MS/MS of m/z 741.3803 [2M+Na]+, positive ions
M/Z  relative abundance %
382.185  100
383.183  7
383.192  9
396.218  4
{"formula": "C18H25N5O3", "instrument": "Bruker timsTOF Pro 2", "collision_energy": "20/40/60 eV combined", "ccs": "270.5"}
